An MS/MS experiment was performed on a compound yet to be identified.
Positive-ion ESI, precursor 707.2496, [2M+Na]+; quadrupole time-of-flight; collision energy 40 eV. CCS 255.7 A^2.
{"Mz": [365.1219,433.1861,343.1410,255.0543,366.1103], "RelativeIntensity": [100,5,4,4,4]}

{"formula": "C15H17F3N4O2", "smiles": "n1cc(NC(=O)N(C)C(C)CO)cn1-c1ccc(C(F)(F)F)cc1", "name": "3-(1-hydroxypropan-2-yl)-3-methyl-1-{1-[4-(trifluoromethyl)phenyl]-1H-pyrazol-4-yl}urea"}
